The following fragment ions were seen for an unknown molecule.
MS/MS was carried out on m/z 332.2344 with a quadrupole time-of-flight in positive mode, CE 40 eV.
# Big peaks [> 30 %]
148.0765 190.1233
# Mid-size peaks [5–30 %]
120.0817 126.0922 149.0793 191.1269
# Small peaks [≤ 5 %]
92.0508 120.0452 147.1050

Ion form [M+H]+; neutral M computed as 332.2344 - 1.0073 = 331.2271.
Candidates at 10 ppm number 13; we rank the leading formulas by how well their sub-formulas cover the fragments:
C19H29N3O2 +3.5 ppm, 92%
C14H30ClN7 +6.0 ppm, 51%
C14H27F2N7 -7.5 ppm, 38%
C16H30FN3O3 0.0 ppm, 7%
C12H26FN9O +8.1 ppm, 7%
Checked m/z 126.0922 again - fits C7H12NO+ under C19H29N3O2, nothing fits under C14H30ClN7.
Fragments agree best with C19H29N3O2, which has 7 rings plus double bonds and a +3.5 ppm error.
Which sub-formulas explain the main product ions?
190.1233 C12H16NO+, loss of C7H14N2O
148.0765 C9H10NO+, loss of C10H20N2O
126.0922 C7H12NO+, loss of C12H18N2O
120.0817 C8H10N+, loss of C11H20N2O2
Substructure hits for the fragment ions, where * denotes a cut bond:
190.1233 *C(=O)c1ccc(N(CC)C(C)C)cc1
126.0922 *C(C)CN1CCCC1=O
120.0817 *c1ccc(N(*)CC)cc1
Formula C19H29N3O2 - structure CCN(c1ccc(C(=O)NC(C)CN2CCCC2=O)cc1)C(C)C.
The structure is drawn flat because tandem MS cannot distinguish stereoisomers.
